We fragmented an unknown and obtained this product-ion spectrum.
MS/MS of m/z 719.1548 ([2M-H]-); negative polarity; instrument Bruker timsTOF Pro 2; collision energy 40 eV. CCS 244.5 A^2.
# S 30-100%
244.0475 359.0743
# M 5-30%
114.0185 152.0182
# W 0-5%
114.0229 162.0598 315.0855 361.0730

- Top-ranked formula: C14H20N2O5S2
- Annotation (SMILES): CC1CCN(S(=O)(=O)c2ccc(C(=O)NC(C)C(=O)O)s2)CC1
